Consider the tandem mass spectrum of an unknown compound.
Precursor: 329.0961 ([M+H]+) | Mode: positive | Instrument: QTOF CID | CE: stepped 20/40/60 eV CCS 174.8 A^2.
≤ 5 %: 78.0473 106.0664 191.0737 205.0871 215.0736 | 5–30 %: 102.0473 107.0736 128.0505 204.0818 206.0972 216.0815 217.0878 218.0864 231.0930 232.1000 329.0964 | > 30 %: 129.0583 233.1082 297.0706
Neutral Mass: 328.0882
Fragments: 297.0706 C16H13N2O2S+, 129.0583 C9H7N+, 128.0505 C9H6N+, 107.0736 C7H9N+, 106.0664 C7H8N+, 102.0473 C8H6+, 78.0473 C6H6+
Neutral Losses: CH4O (methanol) to 297.0706
Formula: C17H16N2O3S
Rdbe: 11
Smiles: COCc1cccc(NS(=O)(=O)c2ccc3ncccc3c2)c1
